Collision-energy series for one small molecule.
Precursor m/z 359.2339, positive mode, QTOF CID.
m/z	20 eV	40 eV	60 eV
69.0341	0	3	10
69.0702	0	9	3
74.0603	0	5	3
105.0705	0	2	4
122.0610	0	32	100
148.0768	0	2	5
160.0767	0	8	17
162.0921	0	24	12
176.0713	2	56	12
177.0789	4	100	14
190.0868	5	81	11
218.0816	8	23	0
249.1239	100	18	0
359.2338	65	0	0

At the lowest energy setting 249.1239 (C13H17N2O3+) is the base peak; at the highest, 122.0610 (C7H8NO+) is.
{"adduct": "[M+H]+", "formula": "C21H30N2O3", "smiles": "CN(C(=O)COc1ccc(N2CCCC2=O)cc1)C1CCCCCCC1", "name": "N-cyclooctyl-N-methyl-2-[4-(2-oxopyrrolidin-1-yl)phenoxy]acetamide"}
